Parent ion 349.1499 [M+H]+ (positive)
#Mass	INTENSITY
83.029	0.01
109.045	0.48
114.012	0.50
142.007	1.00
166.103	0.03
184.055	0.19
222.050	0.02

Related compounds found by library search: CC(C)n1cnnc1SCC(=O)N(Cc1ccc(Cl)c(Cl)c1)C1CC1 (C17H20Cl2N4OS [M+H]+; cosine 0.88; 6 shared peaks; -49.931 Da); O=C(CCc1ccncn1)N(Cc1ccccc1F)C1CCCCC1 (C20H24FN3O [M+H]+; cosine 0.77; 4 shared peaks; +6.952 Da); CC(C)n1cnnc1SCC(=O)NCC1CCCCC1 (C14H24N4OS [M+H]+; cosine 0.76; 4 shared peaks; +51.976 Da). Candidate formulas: C17H21FN4OS (+1.8 ppm), C15H28Cl2F2O2 (-2.4 ppm), C17H24N4S2 (-4.6 ppm), C19H19F3N2O (-6.7 ppm); 69 CHNOPSFCl formulas within 10 ppm. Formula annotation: C17H21FN4OS. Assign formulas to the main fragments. 142.007 C4H4N3OS+; 114.012 C3H4N3S+; 109.045 C7H6F+. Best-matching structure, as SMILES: CC(C)n1cnnc1SCC(=O)N(Cc1ccccc1F)C1CC1. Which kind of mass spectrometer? Bruker timsTOF Pro 2. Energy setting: 40 eV. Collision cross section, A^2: 178.5.
